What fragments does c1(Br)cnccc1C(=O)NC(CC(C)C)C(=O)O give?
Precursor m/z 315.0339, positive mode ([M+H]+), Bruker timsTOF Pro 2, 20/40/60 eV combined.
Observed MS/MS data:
s [above 30% of base peak]: [156.953, 157.960, 269.029, 315.035]
m [5-30%]: [78.035, 79.042, 119.061, 158.956, 161.108, 200.966, 212.966]
w [below 5%]: [145.077, 146.085, 173.956, 184.948, 189.103, 191.119, 198.987, 241.034]
